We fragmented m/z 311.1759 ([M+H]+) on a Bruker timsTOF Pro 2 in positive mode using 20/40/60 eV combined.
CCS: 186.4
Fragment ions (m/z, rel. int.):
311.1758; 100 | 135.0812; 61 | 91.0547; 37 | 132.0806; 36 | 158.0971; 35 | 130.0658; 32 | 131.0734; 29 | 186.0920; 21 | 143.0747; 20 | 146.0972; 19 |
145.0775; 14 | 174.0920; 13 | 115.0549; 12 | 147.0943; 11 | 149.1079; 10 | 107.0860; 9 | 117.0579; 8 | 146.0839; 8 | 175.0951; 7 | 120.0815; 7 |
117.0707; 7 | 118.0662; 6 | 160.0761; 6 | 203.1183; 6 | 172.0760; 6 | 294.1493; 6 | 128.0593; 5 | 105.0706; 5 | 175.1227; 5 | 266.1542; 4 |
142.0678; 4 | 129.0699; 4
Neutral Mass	310.1681
Precursor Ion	C19H23N2O2+
Fragments	186.0920 C12H12NO+; 158.0971 C11H12N+; 143.0747 C10H9N+; 135.0812 C9H11O+; 132.0806 C9H10N+; 131.0734 C9H9N+; 130.0658 C9H8N+; 91.0547 C7H7+
Diagnostic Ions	91.0547 = benzyl/tropylium
Formula	C19H22N2O2
Rdbe	10
Groups	amide, secondary amine, benzene ring
Smiles	Cc1cccc(OC(C)C(=O)Nc2cccc3c2CCNC3)c1
